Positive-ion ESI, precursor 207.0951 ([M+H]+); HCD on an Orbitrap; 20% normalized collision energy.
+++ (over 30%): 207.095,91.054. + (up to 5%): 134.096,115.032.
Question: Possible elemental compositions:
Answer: C11H14N2S (+0.3 ppm), C10H16ClFO (+2.2 ppm), C9H16FO2P (+3.1 ppm)
Question: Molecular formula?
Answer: C11H14N2S
Question: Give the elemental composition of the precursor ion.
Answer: C11H15N2S+
Question: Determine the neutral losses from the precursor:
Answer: C7H8 (toluene) to 115.032
Question: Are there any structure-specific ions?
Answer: 91.054 = benzyl/tropylium
Question: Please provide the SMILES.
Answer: CSC1=NCCN1Cc1ccccc1
